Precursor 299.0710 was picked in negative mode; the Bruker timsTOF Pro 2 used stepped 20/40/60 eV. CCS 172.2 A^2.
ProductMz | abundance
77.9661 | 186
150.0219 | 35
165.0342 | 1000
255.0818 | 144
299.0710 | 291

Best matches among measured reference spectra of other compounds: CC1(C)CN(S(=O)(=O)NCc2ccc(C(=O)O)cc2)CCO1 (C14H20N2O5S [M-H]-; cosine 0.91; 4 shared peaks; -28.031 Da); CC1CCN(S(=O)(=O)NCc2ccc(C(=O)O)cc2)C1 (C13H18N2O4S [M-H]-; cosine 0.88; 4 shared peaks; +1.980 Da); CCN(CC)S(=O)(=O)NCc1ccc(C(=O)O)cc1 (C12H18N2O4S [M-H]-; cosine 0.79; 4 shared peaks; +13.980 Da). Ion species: [M-H]-. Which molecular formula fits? C12H16N2O5S. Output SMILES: O=C(O)c1ccc(CNS(=O)(=O)N2CCOCC2)cc1.
